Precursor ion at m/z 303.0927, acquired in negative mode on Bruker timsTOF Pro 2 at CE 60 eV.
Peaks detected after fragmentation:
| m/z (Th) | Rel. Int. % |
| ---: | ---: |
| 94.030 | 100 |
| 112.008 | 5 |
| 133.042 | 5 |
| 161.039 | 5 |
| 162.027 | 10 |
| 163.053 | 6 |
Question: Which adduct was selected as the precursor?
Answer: [M-H]-
Question: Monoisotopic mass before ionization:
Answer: 304.0994
Question: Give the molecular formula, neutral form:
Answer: C14H16N4O2S
Question: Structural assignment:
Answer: s1cc(C)nc1N1CCN(C(=O)c2cc[nH]c(=O)c2)CC1
